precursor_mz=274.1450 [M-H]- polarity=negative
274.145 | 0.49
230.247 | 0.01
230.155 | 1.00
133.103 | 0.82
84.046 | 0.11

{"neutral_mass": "275.1521", "formula": "C16H21NO3", "groups": "carboxylic acid; amide; benzene ring", "smiles": "Cc1cc(C)cc(C)c1CCNC(=O)C1(C(=O)O)CC1", "instrument": "Bruker timsTOF Pro 2", "collision_energy": "20/40/60 eV combined", "ccs": "176.9"}
